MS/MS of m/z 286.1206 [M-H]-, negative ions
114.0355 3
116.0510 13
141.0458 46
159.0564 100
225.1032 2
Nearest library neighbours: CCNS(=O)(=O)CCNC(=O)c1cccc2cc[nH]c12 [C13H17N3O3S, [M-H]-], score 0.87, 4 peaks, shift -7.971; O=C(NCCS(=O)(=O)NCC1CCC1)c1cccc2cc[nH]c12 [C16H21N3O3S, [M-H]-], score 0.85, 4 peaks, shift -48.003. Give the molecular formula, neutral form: C15H17N3O3. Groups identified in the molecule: amide, alcohol, benzene ring, indole, piperidine. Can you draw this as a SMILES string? NC(=O)C1(O)CCN(C(=O)c2cccc3cc[nH]c23)CC1. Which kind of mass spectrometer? Bruker timsTOF Pro 2. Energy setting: 40 eV. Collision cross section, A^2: 162.0.
